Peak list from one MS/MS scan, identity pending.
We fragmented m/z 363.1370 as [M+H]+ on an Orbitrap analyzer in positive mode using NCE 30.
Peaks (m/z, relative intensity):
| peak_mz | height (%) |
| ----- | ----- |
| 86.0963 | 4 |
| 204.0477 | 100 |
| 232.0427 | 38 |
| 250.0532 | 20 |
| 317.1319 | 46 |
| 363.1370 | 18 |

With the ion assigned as [M+H]+, the free molecule has mass 363.1370 - 1.0073 = 362.1297.
Formula: C18H22N2O4S, -0.8 ppm, RDBE 9 (one of 53 candidates at 5 ppm).
Peak-by-peak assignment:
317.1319 C17H21N2O2S+, loss of formic acid (or H2O + CO) (CH2O2)
232.0427 C12H10NO2S+, loss of C6H13NO2
204.0477 C11H10NOS+, loss of C7H13NO3
86.0963 C5H12N+, loss of C13H11NO4S; leucine/isoleucine immonium
Parts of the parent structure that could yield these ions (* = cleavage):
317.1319 *C(CC(C)C)NC(=O)Cc1csc(-c2ccccc2OC)n1
232.0427 *C(=O)Cc1csc(-c2ccccc2OC)n1
204.0477 *Cc1csc(-c2ccccc2OC)n1
86.0963 *NC(*)CC(C)C
Output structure COc1ccccc1-c1nc(CC(=O)NC(CC(C)C)C(=O)O)cs1, formula C18H22N2O4S.
